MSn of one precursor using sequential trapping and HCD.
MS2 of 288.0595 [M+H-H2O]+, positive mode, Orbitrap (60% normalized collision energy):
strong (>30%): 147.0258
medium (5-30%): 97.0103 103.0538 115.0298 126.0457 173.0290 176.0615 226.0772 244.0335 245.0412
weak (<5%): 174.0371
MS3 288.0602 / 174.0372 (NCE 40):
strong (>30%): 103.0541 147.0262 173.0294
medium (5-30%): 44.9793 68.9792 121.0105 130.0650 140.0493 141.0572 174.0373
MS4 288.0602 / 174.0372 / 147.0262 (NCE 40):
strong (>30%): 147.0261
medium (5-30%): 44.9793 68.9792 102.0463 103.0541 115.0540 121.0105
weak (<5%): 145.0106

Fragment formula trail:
C14H11FN3OS+, minus C4H3FN2O gives C10H8NS+, minus CHN gives C9H7S+
- What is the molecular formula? C14H12FN3O2S
- Structure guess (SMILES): o1ccc(C(O)(CNc2ncc(F)cn2)c2cccs2)c1
- Substance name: 2-[(5-fluoropyrimidin-2-yl)amino]-1-(furan-3-yl)-1-(thiophen-2-yl)ethan-1-ol
